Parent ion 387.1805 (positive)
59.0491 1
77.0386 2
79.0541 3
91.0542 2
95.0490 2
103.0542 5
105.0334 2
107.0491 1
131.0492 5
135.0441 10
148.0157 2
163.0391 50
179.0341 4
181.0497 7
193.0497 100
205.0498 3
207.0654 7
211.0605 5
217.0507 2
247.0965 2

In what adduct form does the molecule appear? [M+H]+
Candidate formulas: C10H24ClF5N8 (-0.1 ppm), C22H26O6 (+0.7 ppm), C20H31FO2S2 (-4.5 ppm); 47 CHNOPSFCl formulas within 5 ppm
Which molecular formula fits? C22H26O6
Class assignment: Phenylpropanoids and polyketides > Flavonoids > Flavans
Report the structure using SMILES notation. CC(C)(O)C(O)Cc1c(OC)cc(OC)c2c1OC(c1ccccc1)CC2=O
MS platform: Orbitrap ID-X
Energy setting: 60% (normalized)
